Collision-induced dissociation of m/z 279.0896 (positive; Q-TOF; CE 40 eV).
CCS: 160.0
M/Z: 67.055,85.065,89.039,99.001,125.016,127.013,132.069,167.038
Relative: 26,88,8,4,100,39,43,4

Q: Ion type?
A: [M+H]+
Q: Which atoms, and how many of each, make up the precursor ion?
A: C14H16ClN2O2+
Q: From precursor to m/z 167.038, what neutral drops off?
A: C6H8O2
Q: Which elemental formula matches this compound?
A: C14H15ClN2O2
Q: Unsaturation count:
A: 8
Q: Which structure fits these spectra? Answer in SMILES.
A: CC1CCC(c2nc(Cc3ccc(Cl)cc3)no2)O1
